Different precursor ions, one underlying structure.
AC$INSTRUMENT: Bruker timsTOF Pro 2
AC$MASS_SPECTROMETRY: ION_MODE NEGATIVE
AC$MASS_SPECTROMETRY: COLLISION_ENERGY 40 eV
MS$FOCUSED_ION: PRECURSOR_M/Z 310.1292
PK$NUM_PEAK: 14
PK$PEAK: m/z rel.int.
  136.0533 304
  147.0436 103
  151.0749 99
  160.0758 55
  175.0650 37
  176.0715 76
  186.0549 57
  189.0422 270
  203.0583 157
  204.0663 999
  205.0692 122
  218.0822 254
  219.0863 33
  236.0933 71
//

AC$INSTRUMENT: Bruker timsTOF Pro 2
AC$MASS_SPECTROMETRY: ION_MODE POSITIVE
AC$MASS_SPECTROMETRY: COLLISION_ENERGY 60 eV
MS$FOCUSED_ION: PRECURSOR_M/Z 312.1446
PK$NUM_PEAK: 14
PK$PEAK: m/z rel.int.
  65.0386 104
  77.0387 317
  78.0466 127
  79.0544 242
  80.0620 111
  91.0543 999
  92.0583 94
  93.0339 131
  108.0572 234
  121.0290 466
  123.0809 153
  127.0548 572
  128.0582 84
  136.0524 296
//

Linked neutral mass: 311.1365 from 310.1292 as [M-H]-; 311.1373 from 312.1446 as [M+H]+
formula	C15H21NO6
fragments	from the [M-H]- precursor, 218.0822 C12H12NO3-; 204.0663 C11H10NO3-; 151.0749 C9H11O2-; 147.0436 C9H7O2-; 136.0533 C8H8O2-
name	2-[1-(3,5-dimethoxy-4-methylphenyl)-N-(2-methoxyethyl)formamido]acetic acid
smiles	c1c(C(=O)N(CCOC)CC(=O)O)cc(OC)c(C)c1OC
